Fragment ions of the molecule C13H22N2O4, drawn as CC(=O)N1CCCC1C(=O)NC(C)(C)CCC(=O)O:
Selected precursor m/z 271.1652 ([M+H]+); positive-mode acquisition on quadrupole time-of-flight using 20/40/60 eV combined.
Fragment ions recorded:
# intense
140.071; 112.076; 70.066
# faint
271.166; 253.155; 157.098; 115.076; 97.066; 69.071
